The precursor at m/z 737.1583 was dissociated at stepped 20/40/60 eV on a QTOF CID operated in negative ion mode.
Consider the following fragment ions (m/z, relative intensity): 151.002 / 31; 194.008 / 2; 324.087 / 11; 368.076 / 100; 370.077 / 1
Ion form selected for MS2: [2M-H]-
Predicted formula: C20H16FNO3S
Which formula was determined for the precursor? C40H31F2N2O6S2-
Proposed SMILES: O=C(O)C1CN(C(=O)c2cc3cc(F)ccc3s2)CC1c1ccccc1
